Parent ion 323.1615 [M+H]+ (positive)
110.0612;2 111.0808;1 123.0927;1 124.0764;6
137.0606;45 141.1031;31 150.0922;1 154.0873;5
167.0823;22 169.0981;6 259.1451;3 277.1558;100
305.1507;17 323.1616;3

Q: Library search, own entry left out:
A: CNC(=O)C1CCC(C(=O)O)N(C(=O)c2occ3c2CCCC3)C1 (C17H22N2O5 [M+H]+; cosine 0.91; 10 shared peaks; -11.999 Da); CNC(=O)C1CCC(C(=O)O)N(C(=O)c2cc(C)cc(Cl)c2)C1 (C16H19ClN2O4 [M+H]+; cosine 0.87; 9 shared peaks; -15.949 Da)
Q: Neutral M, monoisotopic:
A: 322.1529
Q: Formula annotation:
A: C16H22N2O5
Q: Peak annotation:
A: 277.1558 C15H21N2O3+, 141.1031 C7H13N2O+, 137.0606 C8H9O2+
Q: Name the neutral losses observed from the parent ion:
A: CH2O2 (formic acid (or H2O + CO)) to 277.1558
Q: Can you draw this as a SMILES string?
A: CCc1oc(C(=O)N2CC(C(=O)NC)CCC2C(=O)O)cc1C
Q: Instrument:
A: Bruker timsTOF Pro 2
Q: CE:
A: 20 eV
Q: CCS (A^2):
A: 172.4
